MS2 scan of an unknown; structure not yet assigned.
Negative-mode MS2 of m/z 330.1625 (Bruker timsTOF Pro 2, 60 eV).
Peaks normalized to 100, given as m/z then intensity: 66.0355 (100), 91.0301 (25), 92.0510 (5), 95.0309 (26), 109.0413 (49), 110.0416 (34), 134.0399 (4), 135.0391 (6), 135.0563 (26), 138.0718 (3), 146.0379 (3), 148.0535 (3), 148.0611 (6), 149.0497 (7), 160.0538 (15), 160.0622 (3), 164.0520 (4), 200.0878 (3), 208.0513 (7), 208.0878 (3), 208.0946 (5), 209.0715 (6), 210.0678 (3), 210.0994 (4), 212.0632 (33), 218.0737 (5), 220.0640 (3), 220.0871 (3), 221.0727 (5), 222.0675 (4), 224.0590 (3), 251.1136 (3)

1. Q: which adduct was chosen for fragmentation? [M-H]-
2. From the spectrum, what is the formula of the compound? C18H22FN3O2
3. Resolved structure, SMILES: CC(NC(=O)c1ccc[nH]1)c1cc(F)ccc1N1CCC(O)CC1
